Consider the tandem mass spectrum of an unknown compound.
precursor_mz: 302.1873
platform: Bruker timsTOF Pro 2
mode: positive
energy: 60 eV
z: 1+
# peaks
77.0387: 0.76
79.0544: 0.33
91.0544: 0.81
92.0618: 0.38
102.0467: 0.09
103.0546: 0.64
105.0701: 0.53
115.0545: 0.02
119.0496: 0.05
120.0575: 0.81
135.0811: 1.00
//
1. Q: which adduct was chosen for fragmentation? [M+H]+
2. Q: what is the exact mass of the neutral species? 301.1790
3. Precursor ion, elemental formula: C17H24N3O2+
4. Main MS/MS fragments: 135.0811 C9H11O+; 120.0575 C6H6N3+; 105.0701 C8H9+; 103.0546 C8H7+; 92.0618 C7H8+; 91.0544 C7H7+; 79.0544 C6H7+; 77.0387 C6H5+
5. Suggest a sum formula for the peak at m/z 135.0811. C9H11O+
6. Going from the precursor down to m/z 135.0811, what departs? C8H13N3O
7. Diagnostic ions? 91.0544 = benzyl/tropylium, 77.0387 = phenyl
8. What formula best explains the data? C17H23N3O2
9. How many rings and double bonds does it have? 8
10. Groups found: methoxy; aniline nitrogen; benzene ring
11. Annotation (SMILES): c1(C)ccc(CNc2nnc(CC3CCCC3)o2)cc1OC
